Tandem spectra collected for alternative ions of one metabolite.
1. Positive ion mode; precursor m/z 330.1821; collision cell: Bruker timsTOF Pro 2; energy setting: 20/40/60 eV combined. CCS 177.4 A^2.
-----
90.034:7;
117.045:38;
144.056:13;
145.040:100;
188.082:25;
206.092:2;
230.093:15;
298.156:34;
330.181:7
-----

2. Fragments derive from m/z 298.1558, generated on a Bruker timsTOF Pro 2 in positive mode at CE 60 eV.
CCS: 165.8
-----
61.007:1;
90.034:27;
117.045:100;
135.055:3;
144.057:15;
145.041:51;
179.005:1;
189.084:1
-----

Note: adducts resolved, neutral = 329.1748 from 330.1821 as [M+H]+; 329.1747 from 298.1558 as [M+H-CH3OH]+.
formula: C18H23N3O3
fragments: from the [M+H]+ precursor, 298.156 C17H20N3O2+, 230.093 C12H12N3O2+, 188.082 C10H10N3O+, 145.040 C8H5N2O+, 117.045 C7H5N2+
smiles: COC1CCCC1C1COCCN1C(=O)c1cccc2[nH]cnc12
